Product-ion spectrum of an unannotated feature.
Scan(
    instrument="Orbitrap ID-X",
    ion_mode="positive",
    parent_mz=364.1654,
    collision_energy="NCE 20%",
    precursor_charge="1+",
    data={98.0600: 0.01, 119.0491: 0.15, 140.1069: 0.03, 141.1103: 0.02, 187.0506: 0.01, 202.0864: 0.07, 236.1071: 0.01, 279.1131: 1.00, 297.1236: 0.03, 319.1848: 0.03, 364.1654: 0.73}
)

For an [M+H]+ ion, the uncharged species has mass 364.1654 - 1.0073 = 363.1581 Da.
At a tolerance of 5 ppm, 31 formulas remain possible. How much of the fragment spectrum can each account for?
C21H21N3O3 -0.5 ppm, 96%
C11H19F2N9O3 +0.6 ppm, 95%
C16H22ClN7O +1.9 ppm, 95%
C14H21N9OS -2.4 ppm, 95%
C15H22N7O2P +2.4 ppm, 96%
Rather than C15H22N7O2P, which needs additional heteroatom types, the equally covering C21H21N3O3 is selected (-0.5 ppm, RDBE 13).
Major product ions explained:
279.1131 C17H15N2O2+, loss of C4H7NO
202.0864 C12H12NO2+, loss of C9H10N2O
119.0491 C8H7O+, loss of C13H15N3O2
These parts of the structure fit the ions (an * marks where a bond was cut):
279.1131 *Cc1ccc(C(=O)Nc2ccc3c(c2)C(=O)NCC3)cc1
202.0864 *C(=O)c1ccc(CN2CCCC2=O)cc1
119.0491 *Cc1ccc(C(*)=O)cc1
This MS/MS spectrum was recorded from O=C(Nc1ccc2c(c1)C(=O)NCC2)c1ccc(CN2CCCC2=O)cc1, which has the formula C21H21N3O3.
